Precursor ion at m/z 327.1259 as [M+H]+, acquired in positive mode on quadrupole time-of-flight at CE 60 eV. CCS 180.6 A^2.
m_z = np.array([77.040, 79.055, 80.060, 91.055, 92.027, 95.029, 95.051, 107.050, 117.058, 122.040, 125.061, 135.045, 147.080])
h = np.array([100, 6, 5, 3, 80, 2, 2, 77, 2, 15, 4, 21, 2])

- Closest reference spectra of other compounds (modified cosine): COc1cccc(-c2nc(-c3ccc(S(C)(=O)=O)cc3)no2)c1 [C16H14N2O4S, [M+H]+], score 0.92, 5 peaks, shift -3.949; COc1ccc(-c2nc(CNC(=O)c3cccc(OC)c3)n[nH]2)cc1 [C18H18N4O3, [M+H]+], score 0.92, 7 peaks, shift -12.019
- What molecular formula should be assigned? C17H15FN4O2
- Connectivity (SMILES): COc1cccc(C(=O)NCc2nc(-c3ccc(F)cc3)n[nH]2)c1
